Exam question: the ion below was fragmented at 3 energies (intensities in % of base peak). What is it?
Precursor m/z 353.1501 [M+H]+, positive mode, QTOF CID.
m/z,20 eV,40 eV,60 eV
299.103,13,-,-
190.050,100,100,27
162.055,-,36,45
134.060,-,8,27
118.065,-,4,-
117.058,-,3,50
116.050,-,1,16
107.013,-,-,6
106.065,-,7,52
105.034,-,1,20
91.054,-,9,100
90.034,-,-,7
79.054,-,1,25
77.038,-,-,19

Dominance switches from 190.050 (C10H8NO3+) to 91.054 (C7H7+) across the collision energy range.
Major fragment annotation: 299.103 C16H15N2O4+, 190.050 C10H8NO3+, 162.055 C9H8NO2+, 134.060 C8H8NO+, 117.058 C8H7N+, 116.050 C8H6N+, 106.065 C7H8N+, 105.034 C7H5O+
Neutral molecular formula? C20H20N2O4
Q: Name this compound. N-[2-(cyclopropylmethoxy)phenyl]-3-(2-oxo-1,3-oxazolidin-3-yl)benzamide
Structure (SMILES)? O=C(Nc1ccccc1OCC1CC1)c1cccc(N2CCOC2=O)c1
